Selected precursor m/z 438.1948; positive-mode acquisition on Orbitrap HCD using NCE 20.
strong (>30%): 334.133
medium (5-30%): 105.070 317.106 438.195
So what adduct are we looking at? [M+H]+
Neutral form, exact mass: 437.1885
Neutral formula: C23H27N5O2S
Annotated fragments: 334.133 C15H20N5O2S+; 317.106 C15H17N4O2S+; 105.070 C8H9+
Loss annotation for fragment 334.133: C8H8
Substructure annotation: amide, tertiary amine, benzene ring, piperazine, thiophene, pyrazole
SMILES: n1(CC(=O)NC(C)c2ccccc2)nc(C(=O)N2CCN(C)CC2)cc1-c1cccs1
